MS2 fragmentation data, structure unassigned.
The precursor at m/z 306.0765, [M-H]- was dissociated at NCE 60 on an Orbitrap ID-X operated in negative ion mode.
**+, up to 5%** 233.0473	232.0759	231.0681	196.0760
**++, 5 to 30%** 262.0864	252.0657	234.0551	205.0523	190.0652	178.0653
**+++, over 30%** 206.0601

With [M-H]- as the ion type, we get M = 306.0765 + 1.0073 = 307.0838.
28 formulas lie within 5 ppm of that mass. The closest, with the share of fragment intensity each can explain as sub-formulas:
C8H11F2N7O4 -0.9 ppm, 100%
C10H14F5NO4 -1.7 ppm, 99%
C18H13NO4 -2.2 ppm, 100%
C9H15FN5O4P -2.6 ppm, 96%
Tie-break: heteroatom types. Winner C18H13NO4 (-2.2 ppm, RDBE 13); runner-up C8H11F2N7O4 needs more element kinds.
Sub-formulas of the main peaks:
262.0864 C17H12NO2-, loss of carbon dioxide (CO2)
252.0657 C15H10NO3-, loss of C3H2O
234.0551 C15H8NO2-, loss of C3H4O2
206.0601 C14H8NO-, loss of C4H4O3
190.0652 C14H8N-, loss of C4H4O4
This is 2-(2,3-dihydro-1,4-benzodioxin-6-yl)quinoline-4-carboxylic acid (C18H13NO4): O=C(O)c1cc(-c2ccc3c(c2)OCCO3)nc2ccccc12
